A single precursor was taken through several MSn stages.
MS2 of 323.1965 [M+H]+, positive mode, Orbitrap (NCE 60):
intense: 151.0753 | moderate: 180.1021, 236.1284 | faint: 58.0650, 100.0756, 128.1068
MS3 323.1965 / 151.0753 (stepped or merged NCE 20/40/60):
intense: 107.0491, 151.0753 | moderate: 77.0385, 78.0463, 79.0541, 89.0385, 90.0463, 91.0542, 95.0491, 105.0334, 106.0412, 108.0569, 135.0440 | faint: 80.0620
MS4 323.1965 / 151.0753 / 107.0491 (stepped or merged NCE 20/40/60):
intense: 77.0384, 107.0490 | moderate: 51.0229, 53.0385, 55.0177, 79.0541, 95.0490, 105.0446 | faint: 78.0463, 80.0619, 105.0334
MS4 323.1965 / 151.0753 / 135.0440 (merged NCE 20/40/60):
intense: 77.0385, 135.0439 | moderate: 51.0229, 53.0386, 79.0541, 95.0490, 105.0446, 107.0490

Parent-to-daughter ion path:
C17H27N2O4+, minus C8H16N2O2 gives C9H11O2+, minus C2H4O gives C7H7O+
C17H27N2O4+, minus C8H16N2O2 gives C9H11O2+, minus CH4 gives C8H7O2+
Composition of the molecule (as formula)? C17H26N2O4. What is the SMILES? c1cc(CC(=O)NCCCN2CCOCC2)cc(OC)c1OC.
